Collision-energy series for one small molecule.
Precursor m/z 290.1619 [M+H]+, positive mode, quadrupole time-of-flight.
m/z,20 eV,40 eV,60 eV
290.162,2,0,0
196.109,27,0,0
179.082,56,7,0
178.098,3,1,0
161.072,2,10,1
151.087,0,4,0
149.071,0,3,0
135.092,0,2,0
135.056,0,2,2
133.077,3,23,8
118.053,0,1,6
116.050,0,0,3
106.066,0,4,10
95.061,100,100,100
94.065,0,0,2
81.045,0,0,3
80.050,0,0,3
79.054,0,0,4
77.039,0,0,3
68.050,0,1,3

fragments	196.109 C9H14N3O2+, 179.082 C9H11N2O2+, 133.077 C8H9N2+, 95.061 C5H7N2+
formula	C14H19N5O2
smiles	CC(NC(=O)c1c[nH]nc1C1CCOCC1)c1cn[nH]c1
